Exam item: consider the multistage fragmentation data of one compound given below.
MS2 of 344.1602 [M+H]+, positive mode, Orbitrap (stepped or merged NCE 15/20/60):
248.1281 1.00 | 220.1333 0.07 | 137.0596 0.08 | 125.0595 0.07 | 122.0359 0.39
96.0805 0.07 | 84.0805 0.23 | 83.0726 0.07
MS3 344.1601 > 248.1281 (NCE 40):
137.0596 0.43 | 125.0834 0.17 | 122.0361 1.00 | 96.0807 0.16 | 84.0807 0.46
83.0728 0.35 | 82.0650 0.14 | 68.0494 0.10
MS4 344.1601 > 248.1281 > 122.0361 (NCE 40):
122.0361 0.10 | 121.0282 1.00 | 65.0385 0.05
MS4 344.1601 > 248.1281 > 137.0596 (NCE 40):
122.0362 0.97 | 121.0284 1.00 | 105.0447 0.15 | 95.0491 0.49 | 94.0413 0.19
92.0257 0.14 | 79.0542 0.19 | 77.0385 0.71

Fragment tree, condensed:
C18H22N3O4+ -(C4H4N2O)-> C14H18NO3+ -(C7H12NO)-> C7H6O2+
C18H22N3O4+ -(C4H4N2O)-> C14H18NO3+ -(C6H9NO)-> C8H9O2+
Q: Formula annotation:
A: C18H21N3O4
Q: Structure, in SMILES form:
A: COc1ccccc1OCC(=O)N1CCCC(Oc2ncccn2)C1
